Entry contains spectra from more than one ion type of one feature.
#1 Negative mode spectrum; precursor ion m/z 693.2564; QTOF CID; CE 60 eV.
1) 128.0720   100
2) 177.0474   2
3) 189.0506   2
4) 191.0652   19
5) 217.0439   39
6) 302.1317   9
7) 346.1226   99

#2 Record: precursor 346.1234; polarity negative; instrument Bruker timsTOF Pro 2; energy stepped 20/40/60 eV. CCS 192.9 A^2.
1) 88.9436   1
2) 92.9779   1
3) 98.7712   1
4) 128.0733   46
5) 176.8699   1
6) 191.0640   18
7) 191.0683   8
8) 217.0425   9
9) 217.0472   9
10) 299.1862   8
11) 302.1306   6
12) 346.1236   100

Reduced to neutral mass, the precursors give 347.1318 from 693.2564 as [2M-H]-, 347.1307 from 346.1234 as [M-H]-.
formula	C17H21N3O3S
fragments	from the [M-H]- precursor, 217.0425 C11H9N2OS-; 191.0640 C10H11N2S-; 128.0733 C6H10NO2-
smiles	Cc1nc(SCC(=O)N2CCC(C(=O)O)CC2)c(C#N)c(C)c1C
